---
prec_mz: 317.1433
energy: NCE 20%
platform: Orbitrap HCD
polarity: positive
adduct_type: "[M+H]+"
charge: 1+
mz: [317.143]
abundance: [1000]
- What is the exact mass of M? 316.1358
- Candidate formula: C16H20N4OS
